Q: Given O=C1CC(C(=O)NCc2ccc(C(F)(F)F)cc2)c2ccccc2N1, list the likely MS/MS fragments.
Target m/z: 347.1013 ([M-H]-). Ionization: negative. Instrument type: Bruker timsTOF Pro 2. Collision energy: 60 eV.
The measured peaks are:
144.046 100 C9H6NO-
146.061 40 C9H8NO-
127.038 24
145.028 23 C7H4F3-
128.051 12
126.043 6 C5H6N2O2-
